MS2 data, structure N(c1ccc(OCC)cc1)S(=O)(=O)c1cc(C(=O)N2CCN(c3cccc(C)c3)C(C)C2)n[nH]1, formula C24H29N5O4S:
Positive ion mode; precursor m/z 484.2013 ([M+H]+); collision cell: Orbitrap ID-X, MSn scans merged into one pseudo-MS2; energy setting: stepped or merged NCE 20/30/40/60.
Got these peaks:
53.0385 37
54.0338 4
65.0385 3
80.0493 100
81.0572 8
82.0412 3
91.0541 4
108.0442 50
109.0521 100
118.0650 3
119.0728 4
134.0962 11
137.0832 29
191.1540 8
211.0740 2
377.1274 7
427.1429 6
484.2008 6
